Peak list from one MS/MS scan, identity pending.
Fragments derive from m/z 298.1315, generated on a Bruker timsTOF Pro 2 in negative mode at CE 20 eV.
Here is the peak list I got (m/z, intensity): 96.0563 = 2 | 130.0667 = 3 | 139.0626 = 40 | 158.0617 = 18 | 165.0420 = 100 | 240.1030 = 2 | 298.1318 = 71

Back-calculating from [M-H]-, 298.1315 + 1.0073 yields a neutral mass of 299.1388 Da.
Mass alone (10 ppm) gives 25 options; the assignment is C15H17N5O2, error +1.8 ppm, RDBE 10.
Candidate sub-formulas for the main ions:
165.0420 C6H5N4O2-, loss of C9H11N
158.0617 C10H8NO-, loss of C5H8N4O
139.0626 C5H7N4O-, loss of C10H9NO
130.0667 C9H8N-, loss of C6H8N4O2
Portions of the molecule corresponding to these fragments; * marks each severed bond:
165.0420 *C(=O)Nc1cnn(CC(N)=O)c1
158.0617 *C(=O)N1CCc2ccccc2C1
139.0626 *Nc1cnn(CC(N)=O)c1
130.0667 *N1CCc2ccccc2C1
The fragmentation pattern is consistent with NC(=O)Cn1cc(NC(=O)N2CCc3ccccc3C2)cn1, formula C15H17N5O2.
